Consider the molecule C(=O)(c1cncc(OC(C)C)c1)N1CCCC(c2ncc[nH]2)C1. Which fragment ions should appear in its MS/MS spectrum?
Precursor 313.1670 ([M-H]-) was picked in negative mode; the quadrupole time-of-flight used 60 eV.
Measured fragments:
93.0225 -- 1.00;
93.0465 -- 0.27 = C5H5N2-;
94.0303 -- 0.75 = C5H4NO-;
119.0601 -- 0.19 = C7H7N2-;
147.0196 -- 0.53 = C7H3N2O2-;
148.0876 -- 0.40 = C8H10N3-;
149.0358 -- 0.79 = C7H5N2O2-;
161.0352 -- 0.63 = C8H5N2O2-;
187.0512 -- 0.24;
189.0670 -- 0.98 = C10H9N2O2-;
201.0665 -- 0.42 = C11H9N2O2-;
269.1054 -- 0.48 = C14H13N4O2-
Collision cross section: 173.6
